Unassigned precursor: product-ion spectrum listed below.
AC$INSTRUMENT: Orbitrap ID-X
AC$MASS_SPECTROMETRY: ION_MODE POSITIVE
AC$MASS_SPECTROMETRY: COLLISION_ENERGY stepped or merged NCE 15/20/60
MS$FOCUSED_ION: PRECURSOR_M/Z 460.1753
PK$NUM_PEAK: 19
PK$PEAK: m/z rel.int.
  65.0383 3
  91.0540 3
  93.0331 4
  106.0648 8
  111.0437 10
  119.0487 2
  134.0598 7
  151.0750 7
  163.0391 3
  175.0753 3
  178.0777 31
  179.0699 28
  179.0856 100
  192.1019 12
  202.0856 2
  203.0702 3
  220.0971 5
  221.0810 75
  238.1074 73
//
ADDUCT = [M+H]+
FORMULA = C27H25NO6
SMILES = CC1(C)Oc2ccc(CC(NC(=O)OCC3c4ccccc4-c4ccccc43)C(=O)O)cc2O1
NAME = Fmoc-DOPA(acetonide)-OH
